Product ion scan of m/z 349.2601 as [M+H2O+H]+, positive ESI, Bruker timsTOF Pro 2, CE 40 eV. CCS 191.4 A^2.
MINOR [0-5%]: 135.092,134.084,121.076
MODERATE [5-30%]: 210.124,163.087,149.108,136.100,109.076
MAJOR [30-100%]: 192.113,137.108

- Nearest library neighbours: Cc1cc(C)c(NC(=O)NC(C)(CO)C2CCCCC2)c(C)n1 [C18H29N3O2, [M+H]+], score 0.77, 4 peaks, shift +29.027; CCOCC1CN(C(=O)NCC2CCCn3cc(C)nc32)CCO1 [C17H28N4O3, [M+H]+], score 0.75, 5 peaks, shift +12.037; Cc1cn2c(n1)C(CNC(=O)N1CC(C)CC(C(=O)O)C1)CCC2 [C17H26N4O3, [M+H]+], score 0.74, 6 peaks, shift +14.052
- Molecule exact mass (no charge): 330.2420
- Formula: C19H30N4O
- Annotated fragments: 192.113 C10H14N3O+; 163.087 C9H11N2O+; 149.108 C9H13N2+; 137.108 C8H13N2+; 136.100 C8H12N2+; 134.084 C8H10N2+; 121.076 C7H9N2+; 109.076 C6H9N2+
- SMILES: Cn1ccnc1C1N(C(=O)NCC(C)(C)C2=CCCC2)CC1(C)C
- Which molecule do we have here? N-[2-(cyclopent-1-en-1-yl)-2-methylpropyl]-3,3-dimethyl-2-(1-methyl-1H-imidazol-2-yl)azetidine-1-carboxamide
